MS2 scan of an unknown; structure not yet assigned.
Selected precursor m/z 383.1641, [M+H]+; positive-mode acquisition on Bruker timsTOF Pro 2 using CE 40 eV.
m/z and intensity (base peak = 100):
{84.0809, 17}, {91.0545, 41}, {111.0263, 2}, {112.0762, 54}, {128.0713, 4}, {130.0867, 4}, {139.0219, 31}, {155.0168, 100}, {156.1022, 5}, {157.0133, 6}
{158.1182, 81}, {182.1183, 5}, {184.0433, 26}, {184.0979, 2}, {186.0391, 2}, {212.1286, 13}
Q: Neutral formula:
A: C18H26N2O5S
Q: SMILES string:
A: CCOC(=O)C1CCN(C(=O)CCNS(=O)(=O)c2ccc(C)cc2)CC1
